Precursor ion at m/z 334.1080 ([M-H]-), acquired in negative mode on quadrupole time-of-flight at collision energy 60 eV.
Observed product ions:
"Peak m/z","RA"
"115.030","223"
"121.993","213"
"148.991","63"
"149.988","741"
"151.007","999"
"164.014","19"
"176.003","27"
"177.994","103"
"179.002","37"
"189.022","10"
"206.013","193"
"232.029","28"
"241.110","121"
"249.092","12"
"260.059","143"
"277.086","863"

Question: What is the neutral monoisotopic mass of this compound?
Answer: 335.1149
Question: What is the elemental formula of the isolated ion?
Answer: C15H17ClN5O2-
Question: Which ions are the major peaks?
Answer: 277.086 C13H14ClN4O-; 260.059 C13H11ClN3O-; 241.110 C13H13N4O-; 206.013 C9H5ClN3O-; 179.002 C8H4ClN2O-; 151.007 C7H4ClN2-; 148.991 C7H2ClN2-; 115.030 C7H3N2-
Question: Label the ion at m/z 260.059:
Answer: C13H11ClN3O-
Question: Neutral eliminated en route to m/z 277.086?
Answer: C2H3NO
Question: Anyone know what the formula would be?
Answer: C15H18ClN5O2
Question: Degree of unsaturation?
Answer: 9
Question: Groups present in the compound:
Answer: amide, urea, benzene ring, piperidine, pyrazole, aryl chloride
Question: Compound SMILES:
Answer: CNC(=O)NC1CCN(C(=O)c2n[nH]c3ccc(Cl)cc23)CC1
